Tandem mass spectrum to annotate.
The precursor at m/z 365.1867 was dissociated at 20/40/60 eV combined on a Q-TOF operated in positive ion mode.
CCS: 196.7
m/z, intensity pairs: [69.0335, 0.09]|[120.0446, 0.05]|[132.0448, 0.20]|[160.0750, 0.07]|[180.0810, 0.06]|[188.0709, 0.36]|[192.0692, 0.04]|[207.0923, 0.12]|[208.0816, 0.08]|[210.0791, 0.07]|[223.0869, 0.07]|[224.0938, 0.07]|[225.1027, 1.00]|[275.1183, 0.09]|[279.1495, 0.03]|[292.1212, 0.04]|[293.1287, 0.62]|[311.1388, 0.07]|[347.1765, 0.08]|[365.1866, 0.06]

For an [M+H]+ ion, the uncharged species has mass 365.1867 - 1.0073 = 364.1794 Da.
61 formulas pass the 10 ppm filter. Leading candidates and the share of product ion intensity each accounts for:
C15H24N8OS +0.1 ppm, 85%
C22H24N2O3 +2.0 ppm, 93%
C12H22F2N8O3 +3.1 ppm, 76%
C16H25N6O2P +4.8 ppm, 87%
C15H21FN8O2 +6.2 ppm, 90%
Fragment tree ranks C22H24N2O3 first (+2.0 ppm, RDBE 12).
Product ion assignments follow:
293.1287 C18H17N2O2+, loss of C4H8O
275.1183 C18H15N2O+, loss of C4H10O2
225.1027 C14H13N2O+, loss of C8H12O2
207.0923 C14H11N2+, loss of C8H14O3
188.0709 C11H10NO2+, loss of C11H15NO
132.0448 C8H6NO+, loss of C14H19NO2
69.0335 C4H5O+, loss of C18H20N2O2
Product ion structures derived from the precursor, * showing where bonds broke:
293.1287 *Cc1cccc(NC(=O)c2cccc(NC(=O)C3CC3)c2)c1
225.1027 *Cc1cccc(NC(=O)c2cccc(N*)c2)c1
188.0709 *C(=O)c1cccc(NC(=O)C2CC2)c1
132.0448 *Cc1cccc(NC(*)=O)c1
Best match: O=C(Nc1cccc(COCC2CC2)c1)c1cccc(NC(=O)C2CC2)c1 [C22H24N2O3]
